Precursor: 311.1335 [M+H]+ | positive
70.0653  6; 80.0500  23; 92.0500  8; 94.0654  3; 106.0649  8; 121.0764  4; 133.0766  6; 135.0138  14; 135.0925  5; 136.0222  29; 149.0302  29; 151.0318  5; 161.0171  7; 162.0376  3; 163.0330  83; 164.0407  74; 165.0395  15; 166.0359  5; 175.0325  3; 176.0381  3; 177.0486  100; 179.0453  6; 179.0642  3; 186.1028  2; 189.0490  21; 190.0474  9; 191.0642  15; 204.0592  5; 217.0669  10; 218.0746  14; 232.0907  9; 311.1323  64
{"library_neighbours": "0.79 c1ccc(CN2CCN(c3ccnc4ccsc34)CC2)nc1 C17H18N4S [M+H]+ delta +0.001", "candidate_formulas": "C17H18N4S (+3.2 ppm), C16H20ClFN2O (+4.5 ppm), C6H18ClF3N8O (+5.8 ppm), C16H17F3N2O (-9.9 ppm); 36 CHNOPSFCl formulas within 10 ppm", "formula": "C17H18N4S", "smiles": "c1cc(CN2CCN(c3ccnc4ccsc34)CC2)ccn1", "name": "1-[(pyridin-4-yl)methyl]-4-{thieno[3,2-b]pyridin-7-yl}piperazine", "instrument": "Bruker timsTOF Pro 2", "collision_energy": "40 eV", "ccs": "176.7"}
